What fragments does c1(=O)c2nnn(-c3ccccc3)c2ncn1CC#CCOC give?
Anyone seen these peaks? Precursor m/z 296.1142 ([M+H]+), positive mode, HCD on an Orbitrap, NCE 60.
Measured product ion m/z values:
53.0383(24)
68.0490(22)
114.0334(56)
116.0491(24)
131.0601(29)
141.0444(100)
143.0601(24)
154.0648(26)
159.0551(22)
168.0555(50)
206.0714(26)
207.0792(36)
